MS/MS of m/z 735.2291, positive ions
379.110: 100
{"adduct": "[2M+Na]+", "formula": "C19H20N2O3S", "precursor_ion": "C38H40N4NaO6S2+", "instrument": "Bruker timsTOF Pro 2", "collision_energy": "20/40/60 eV combined", "ccs": "275.0"}
